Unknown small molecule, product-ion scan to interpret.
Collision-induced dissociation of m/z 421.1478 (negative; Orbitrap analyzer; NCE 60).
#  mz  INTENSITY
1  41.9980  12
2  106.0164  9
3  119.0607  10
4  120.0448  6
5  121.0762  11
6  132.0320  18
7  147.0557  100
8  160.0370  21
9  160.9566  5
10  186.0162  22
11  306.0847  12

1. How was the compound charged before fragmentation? [M-H]-
2. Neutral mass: 422.1566
3. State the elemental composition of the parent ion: C20H20F3N4O3-
4. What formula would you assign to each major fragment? 160.0370 C7H5F3N-, 147.0557 C8H7N2O-, 132.0320 C7H4N2O-, 121.0762 C7H9N2-, 41.9980 CNO-
5. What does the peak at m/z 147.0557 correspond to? C8H7N2O-
6. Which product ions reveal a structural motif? 41.9980 = cyanate
7. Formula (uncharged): C20H21F3N4O3
8. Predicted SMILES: N(C(=O)Cn1nc(C(=O)N2CCOCC2)cc1C1CC1)c1cccc(C(F)(F)F)c1
